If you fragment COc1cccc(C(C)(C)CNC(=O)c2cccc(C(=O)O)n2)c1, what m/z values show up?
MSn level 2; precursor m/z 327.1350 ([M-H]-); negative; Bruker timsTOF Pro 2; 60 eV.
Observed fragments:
intense, > 30 %: 78.035 [C5H4N-] 133.066 [C9H9O-]
moderate, 5–30 %: 90.035 [C6H4N-] 91.030 [C5H3N2-] 117.034 133.040 [C7H5N2O-] 135.081 [C9H11O-] 147.081 [C10H11O-]
Ion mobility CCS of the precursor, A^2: 180.5
